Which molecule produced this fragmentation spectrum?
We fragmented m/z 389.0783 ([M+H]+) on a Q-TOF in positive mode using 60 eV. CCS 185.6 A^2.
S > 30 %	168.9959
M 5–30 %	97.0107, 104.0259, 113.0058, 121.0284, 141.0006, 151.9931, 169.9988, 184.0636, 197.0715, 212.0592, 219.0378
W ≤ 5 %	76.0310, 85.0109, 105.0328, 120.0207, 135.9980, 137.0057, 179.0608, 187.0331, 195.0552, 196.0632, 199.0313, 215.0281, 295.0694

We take [M+H]+, so the intact neutral weighs 389.0783 - 1.0073 = 388.0710 Da.
Note: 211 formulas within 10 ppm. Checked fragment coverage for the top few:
C17H19F2O4PS +0.1 ppm, 100%
C9H15F3N8O2S2 -0.3 ppm, 100%
C18H19ClF2O3S -0.3 ppm, 100%
C16H15F3N2O4S +1.4 ppm, 100%
Tied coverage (C16H15F3N2O4S / C17H19F2O4PS). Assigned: C16H15F3N2O4S | +1.4 ppm | RDBE 9
Peak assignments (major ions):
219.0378 C8H6F3N2O2+, loss of C8H10O2S
195.0552 C12H7N2O+, loss of C4H9F3O3S
168.9959 C7H5O3S+, loss of C9H11F3N2O
141.0006 C6H5O2S+, loss of C10H11F3N2O2
135.9980 C7H4OS+, loss of C9H12F3N2O3
113.0058 C5H5OS+, loss of C11H11F3N2O3
104.0259 C7H4O+, loss of C9H12F3N2O3S
97.0107 C5H5S+, loss of C11H11F3N2O4
76.0310 C6H4+, loss of C10H12F3N2O4S
Interpreted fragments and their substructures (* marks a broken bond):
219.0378 *C(=O)Nc1ccc(OCC(F)(F)F)nc1
195.0552 *c1ccc(NC(=O)c2ccccc2*)cn1
168.9959 *C(=O)c1ccccc1S(*)(=O)=O
141.0006 *c1ccccc1S(*)(=O)=O
Confirmed: CCS(=O)(=O)c1ccccc1C(=O)Nc1ccc(OCC(F)(F)F)nc1 (C16H15F3N2O4S).
